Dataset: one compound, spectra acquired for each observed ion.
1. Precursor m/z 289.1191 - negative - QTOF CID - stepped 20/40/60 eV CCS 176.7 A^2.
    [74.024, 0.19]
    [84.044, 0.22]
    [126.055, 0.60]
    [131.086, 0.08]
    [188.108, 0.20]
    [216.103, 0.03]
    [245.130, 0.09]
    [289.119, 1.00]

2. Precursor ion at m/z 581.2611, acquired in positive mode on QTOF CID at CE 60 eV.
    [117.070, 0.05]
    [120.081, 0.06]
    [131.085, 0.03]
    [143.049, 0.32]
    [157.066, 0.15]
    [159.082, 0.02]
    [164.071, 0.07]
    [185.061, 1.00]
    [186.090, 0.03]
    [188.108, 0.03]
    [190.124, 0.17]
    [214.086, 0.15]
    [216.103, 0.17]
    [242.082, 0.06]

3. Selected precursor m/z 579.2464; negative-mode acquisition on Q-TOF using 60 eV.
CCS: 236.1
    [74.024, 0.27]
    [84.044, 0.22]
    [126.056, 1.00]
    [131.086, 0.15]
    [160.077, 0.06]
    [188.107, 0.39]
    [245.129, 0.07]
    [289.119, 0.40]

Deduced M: 290.1264 from 289.1191 as [M-H]-, 290.1269 from 581.2611 as [2M+H]+, 290.1268 from 579.2464 as [2M-H]-.
{"formula": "C15H18N2O4", "fragments": "from the [M-H]- precursor, 245.130 C14H17N2O2-, 188.108 C12H14NO-, 126.055 C6H8NO2-, 84.044 C4H6NO-, 74.024 C2H4NO2-", "smiles": "CN1C(=O)CCC(C(=O)NCC(=O)O)C1c1ccccc1"}
